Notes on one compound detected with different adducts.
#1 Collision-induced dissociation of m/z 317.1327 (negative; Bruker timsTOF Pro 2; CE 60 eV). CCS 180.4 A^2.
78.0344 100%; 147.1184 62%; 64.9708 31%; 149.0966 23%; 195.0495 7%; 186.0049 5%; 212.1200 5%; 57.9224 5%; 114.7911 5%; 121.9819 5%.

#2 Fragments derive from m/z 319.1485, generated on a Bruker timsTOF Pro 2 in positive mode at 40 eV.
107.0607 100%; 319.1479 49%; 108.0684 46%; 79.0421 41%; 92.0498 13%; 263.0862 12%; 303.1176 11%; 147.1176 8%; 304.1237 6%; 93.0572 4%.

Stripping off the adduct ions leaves 318.1400 from 317.1327 as [M-H]-, 318.1412 from 319.1485 as [M+H]+.
Formula	C17H22N2O2S
Fragments	from the [M-H]- precursor, 195.0495 C10H11O2S-; 147.1184 C11H15-; 78.0344 C5H4N-; 64.9708 HO2S-
Smiles	Cc1ccc(C(C)(C)C)cc1S(=O)(=O)NCc1cccnc1
Name	5-tert-butyl-2-methyl-N-[(pyridin-3-yl)methyl]benzene-1-sulfonamide
